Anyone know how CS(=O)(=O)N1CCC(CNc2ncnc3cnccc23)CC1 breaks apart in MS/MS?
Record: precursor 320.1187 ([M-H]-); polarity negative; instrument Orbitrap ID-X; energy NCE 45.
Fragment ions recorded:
78.9855 5 CH3O2S-
93.9964 12 CH4NO2S-
145.0517 100 C7H5N4-
158.0595 3 C8H6N4-
242.1413 87 C13H16N5-
320.1196 4 C14H18N5O2S-
